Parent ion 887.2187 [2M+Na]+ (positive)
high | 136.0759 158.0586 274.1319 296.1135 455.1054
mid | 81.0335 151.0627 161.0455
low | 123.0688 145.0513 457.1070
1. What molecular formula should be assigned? C21H21FN2O5S
2. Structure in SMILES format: COc1ccccc1N(CC(=O)N(C)Cc1ccco1)S(=O)(=O)c1ccc(F)cc1
3. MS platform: Bruker timsTOF Pro 2
4. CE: 60 eV
5. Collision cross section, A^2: 285.1
